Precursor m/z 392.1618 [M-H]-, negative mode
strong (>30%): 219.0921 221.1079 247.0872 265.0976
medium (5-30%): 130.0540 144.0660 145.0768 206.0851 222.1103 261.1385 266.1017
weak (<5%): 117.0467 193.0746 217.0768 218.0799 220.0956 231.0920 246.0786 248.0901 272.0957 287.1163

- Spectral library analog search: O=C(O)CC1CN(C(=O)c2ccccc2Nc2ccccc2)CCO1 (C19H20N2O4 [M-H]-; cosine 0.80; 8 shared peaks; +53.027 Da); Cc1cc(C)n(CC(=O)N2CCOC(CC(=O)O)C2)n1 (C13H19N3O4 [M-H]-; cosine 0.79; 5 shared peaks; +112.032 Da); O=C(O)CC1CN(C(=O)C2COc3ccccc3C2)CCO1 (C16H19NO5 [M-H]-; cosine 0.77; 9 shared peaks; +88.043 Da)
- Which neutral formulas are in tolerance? C22H23N3O4 (+0.6 ppm), C15H20F5N7 (-2.4 ppm), C12H24ClF4N7O (+6.0 ppm), C10H20F5N9O2 (+7.8 ppm), C25H25ClFN (+7.9 ppm); 99 CHNOPSFCl formulas within 10 ppm
- Predicted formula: C22H23N3O4
- Molecular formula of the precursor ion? C22H22N3O4-
- Major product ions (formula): 247.0872 C16H11N2O-; 221.1079 C15H13N2-; 219.0921 C15H11N2-
- How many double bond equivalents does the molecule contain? 13
- SMILES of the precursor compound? O=C(O)CC1CN(C(=O)CCc2nc3ccccc3n2-c2ccccc2)CCO1
- Instrument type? Bruker timsTOF Pro 2
- Energy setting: 40 eV
- Collision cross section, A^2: 195.2
